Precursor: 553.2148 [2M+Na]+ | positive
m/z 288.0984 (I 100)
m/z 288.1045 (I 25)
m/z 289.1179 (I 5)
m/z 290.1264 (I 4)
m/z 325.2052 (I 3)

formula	C14H16FNO3
instrument	Bruker timsTOF Pro 2
collision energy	20 eV
ccs	214.8
